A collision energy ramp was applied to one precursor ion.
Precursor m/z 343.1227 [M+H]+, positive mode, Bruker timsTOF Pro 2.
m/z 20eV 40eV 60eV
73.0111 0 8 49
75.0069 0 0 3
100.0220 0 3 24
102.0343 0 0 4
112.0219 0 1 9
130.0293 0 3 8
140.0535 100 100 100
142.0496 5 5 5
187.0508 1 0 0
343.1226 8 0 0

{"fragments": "140.0535 C7H10NS+, 100.0220 C4H6NS+", "formula": "C17H18N4O2S", "smiles": "N(C(=O)CNC(=O)c1ccc(C#N)cc1)C(C)(C)c1ncc(C)s1"}
